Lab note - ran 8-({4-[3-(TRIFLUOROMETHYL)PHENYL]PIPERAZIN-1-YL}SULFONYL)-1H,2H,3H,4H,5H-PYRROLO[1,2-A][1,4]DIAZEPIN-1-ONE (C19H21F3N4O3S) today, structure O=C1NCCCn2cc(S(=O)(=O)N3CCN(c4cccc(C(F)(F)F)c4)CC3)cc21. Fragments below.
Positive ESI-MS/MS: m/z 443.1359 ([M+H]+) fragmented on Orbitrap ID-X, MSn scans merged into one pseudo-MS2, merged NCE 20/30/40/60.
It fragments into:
+++ (30-100%): 188.068 / 213.033 / 229.095 / 230.103 / 443.135
++ (5-30%): 56.049 / 137.071 / 165.066 / 231.110 / 293.057 / 403.123 / 423.129
